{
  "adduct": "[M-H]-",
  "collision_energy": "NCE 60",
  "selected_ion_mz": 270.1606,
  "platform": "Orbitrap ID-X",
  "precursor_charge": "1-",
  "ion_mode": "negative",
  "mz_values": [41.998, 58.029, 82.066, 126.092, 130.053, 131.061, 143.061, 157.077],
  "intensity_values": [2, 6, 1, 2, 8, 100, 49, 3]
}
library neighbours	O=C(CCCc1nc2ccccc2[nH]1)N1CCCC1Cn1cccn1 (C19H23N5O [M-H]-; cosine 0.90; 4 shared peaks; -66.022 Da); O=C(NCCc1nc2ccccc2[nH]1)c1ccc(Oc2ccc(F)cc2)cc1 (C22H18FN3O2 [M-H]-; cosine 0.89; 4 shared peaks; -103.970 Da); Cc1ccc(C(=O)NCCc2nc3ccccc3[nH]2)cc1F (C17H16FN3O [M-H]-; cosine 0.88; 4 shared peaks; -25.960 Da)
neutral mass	271.1685
candidate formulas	C16H21N3O (-2.2 ppm), C11H21F4N3 (+2.6 ppm), C8H23ClFN7 (-3.2 ppm); 4 CHNOPSFCl formulas within 5 ppm
formula	C16H21N3O
smiles	c12ccccc1[nH]c(CCCC(=O)NC1CCCC1)n2
